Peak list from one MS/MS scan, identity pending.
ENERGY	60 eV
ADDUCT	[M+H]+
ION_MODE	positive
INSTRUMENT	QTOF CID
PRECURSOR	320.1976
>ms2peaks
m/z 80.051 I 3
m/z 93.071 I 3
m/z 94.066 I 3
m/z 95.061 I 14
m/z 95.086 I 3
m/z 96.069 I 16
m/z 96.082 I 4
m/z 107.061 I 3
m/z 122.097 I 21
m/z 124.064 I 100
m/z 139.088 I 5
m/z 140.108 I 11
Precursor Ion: C17H26N3O3+
Formula: C17H25N3O3
Rdbe: 7
Groups: amide; methoxy; pyridine; piperidine
Name: 3-(1-acetylpiperidin-4-yl)-N-(2-methoxy-5-methylpyridin-3-yl)propanamide
Smiles: C1CN(C(C)=O)CCC1CCC(=O)Nc1cc(C)cnc1OC
